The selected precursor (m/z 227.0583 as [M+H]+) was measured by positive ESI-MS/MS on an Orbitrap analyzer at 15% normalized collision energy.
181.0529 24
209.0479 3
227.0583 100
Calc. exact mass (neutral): 226.0509
Which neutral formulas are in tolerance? C7H14O6S (-0.4 ppm), C10H11ClN2O2 (+0.5 ppm), C5H8F2N4O4 (-1.5 ppm), C7H12ClFN2O3 (-4.5 ppm); 9 CHNOPSFCl formulas within 5 ppm
What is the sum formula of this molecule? C10H11ClN2O2
Report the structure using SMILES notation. O=C(O)c1ccc(Cl)c(N2CCCC2)n1
